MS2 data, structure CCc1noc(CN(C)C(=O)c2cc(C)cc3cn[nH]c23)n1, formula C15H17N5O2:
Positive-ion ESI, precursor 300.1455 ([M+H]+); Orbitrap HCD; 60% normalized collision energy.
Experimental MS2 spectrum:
m/z 104.0497 intensiteit 100
m/z 177.0668 intensiteit 57
m/z 131.0609 intensiteit 47 (C8H7N2+)
m/z 159.0560 intensiteit 18 (C9H7N2O+)
m/z 95.0494 intensiteit 13
m/z 77.0388 intensiteit 4 (C6H5+)
m/z 105.0450 intensiteit 3
